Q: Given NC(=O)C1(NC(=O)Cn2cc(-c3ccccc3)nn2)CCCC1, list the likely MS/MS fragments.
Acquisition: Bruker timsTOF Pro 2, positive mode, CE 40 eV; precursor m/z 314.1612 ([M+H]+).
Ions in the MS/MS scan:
- > 30 %: 84.0809; 96.0810; 184.1122
- 5–30 %: 67.0543; 81.0701; 82.0652; 83.0729; 91.0542; 97.0886; 103.0546; 105.0336; 111.0918; 116.0494; 125.0835; 130.0657; 146.0717; 186.0663; 196.1123; 213.1389; 269.1400
Ion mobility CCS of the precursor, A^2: 178.4
